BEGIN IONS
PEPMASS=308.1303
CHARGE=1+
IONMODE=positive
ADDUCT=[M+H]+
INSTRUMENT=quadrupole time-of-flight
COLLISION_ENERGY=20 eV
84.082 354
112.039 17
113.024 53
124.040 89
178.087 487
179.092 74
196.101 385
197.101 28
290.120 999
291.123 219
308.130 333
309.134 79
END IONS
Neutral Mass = 307.1220
Formula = C16H18FNO4
Precursor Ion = C16H19FNO4+
Groups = carboxylic acid, amide, benzene ring, piperidine, aryl fluoride
Smiles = O=C(O)C1CC1C(=O)N1CCC(Oc2ccc(F)cc2)CC1
